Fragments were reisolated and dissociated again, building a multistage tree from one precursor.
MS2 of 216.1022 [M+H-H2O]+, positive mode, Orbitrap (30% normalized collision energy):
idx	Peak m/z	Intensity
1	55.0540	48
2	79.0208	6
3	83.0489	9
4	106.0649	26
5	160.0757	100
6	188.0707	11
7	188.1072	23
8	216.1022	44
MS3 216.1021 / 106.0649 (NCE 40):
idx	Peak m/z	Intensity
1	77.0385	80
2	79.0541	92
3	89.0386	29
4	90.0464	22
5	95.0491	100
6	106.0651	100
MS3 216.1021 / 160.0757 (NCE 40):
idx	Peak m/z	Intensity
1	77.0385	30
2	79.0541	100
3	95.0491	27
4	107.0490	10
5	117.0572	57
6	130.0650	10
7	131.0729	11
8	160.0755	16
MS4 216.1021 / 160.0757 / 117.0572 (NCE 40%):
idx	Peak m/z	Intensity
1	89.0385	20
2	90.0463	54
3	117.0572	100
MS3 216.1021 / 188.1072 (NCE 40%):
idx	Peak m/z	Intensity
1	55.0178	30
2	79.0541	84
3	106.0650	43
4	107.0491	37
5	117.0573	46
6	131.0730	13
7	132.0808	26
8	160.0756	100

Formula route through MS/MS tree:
C13H14NO2+, minus C6H6O2 gives C7H8N+
C13H14NO2+, minus C3H4O gives C10H10NO+, minus C2H3O gives C8H7N+
C13H14NO2+, minus CO gives C12H14NO+
Q: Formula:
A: C13H15NO3
Q: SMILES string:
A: Cc1ccc(NC(=O)C2CCC2)cc1C(=O)O
